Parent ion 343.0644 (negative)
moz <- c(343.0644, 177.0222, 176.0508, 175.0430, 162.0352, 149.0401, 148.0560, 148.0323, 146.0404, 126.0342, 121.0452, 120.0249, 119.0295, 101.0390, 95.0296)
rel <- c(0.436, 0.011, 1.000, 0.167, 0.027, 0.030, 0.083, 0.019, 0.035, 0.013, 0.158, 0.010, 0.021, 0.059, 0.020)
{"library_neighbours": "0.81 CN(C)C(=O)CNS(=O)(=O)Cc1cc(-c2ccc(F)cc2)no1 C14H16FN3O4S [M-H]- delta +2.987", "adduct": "[M-H]-", "candidate_formulas": "C8H12ClF3N8O2 (-2.1 ppm), C18H14ClFN2O2 (-3.2 ppm), C19H17FOS2 (+3.5 ppm); 59 CHNOPSFCl formulas within 5 ppm", "formula": "C18H14ClFN2O2", "rdbe": "12", "groups": "amide; benzene ring; aryl fluoride; aryl chloride", "smiles": "Cc1c(Cl)cccc1NC(=O)Cc1cc(-c2ccc(F)cc2)on1", "instrument": "Orbitrap ID-X", "collision_energy": "NCE 20/30/60 merged"}
